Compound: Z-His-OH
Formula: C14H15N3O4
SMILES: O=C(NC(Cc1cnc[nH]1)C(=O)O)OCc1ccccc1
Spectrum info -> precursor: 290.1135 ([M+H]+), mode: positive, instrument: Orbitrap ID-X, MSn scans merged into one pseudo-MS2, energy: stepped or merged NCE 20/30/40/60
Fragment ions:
peaks <- data.frame(mz_array = c(51.0229, 56.0494, 63.0228, 65.0384, 83.0602, 91.0540, 95.0602, 109.0633, 110.0711, 200.1181, 246.1235, 290.1135),
  intensity_array = c(4, 3, 5, 39, 4, 100, 3, 3, 9, 26, 31, 16),
  label = c(NA, NA, NA, NA, "C4H7N2+", "C7H7+", "C5H7N2+", "C5H7N3+", "C5H8N3+", "C12H14N3+", "C13H16N3O2+", "C14H16N3O4+"))
